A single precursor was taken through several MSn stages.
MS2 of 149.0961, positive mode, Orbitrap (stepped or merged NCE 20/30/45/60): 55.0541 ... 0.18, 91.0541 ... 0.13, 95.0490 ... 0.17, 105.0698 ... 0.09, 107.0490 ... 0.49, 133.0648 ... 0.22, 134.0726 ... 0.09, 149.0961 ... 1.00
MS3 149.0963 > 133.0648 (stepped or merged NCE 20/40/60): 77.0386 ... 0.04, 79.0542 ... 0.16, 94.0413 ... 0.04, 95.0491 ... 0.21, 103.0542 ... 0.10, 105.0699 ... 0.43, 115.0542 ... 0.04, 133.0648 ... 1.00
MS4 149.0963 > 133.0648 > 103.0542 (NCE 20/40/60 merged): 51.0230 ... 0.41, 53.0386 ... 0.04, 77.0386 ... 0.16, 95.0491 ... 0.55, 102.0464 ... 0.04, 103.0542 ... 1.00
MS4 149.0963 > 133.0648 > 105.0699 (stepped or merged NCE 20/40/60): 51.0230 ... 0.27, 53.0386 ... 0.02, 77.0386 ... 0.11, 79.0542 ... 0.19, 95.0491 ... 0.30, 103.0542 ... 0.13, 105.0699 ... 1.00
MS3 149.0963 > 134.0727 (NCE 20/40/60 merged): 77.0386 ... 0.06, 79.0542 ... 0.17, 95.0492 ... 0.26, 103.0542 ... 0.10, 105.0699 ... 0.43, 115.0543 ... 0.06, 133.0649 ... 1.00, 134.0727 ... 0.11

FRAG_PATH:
C10H13O+ -(CH4)-> C9H9O+ -(CH2O)-> C8H7+
C10H13O+ -(CH4)-> C9H9O+ -(CO)-> C8H9+
C10H13O+ -(CH3)-> C9H10O+
Determine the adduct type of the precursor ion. [M+H]+. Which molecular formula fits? C10H12O. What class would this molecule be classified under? Hydrocarbon derivatives > Tropones. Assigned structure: CC(C)c1cccc(=O)cc1. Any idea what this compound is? Nezukone.
